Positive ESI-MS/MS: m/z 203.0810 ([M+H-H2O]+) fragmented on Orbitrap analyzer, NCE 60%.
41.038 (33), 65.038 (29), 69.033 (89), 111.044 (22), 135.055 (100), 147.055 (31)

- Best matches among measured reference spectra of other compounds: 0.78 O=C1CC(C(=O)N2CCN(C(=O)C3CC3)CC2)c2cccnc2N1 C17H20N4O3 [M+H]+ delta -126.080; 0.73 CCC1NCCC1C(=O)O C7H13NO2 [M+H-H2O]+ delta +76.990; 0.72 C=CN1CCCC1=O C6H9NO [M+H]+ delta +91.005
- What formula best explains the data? C11H12N2O3
- Structure, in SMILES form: O=C(O)CCCNc1nc2ccccc2o1
